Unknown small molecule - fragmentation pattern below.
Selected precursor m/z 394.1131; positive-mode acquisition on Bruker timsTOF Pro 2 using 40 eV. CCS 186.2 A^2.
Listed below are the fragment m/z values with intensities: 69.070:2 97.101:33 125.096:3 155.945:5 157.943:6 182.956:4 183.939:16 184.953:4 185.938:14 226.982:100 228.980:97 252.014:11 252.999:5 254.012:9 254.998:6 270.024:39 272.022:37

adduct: [M+H]+
formula: C18H24BrN3O2
smiles: O=C(CC1CCCCC1)N1CCN(C(=O)c2ccc(Br)cn2)CC1
